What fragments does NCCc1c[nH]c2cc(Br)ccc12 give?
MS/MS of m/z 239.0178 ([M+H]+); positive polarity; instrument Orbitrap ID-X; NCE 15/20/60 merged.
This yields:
Large (>30%): [143.0726 221.9912]
Medium (5-30%): [115.0539 116.0617 117.0569 142.0648]
Small (<5%): [90.0460]
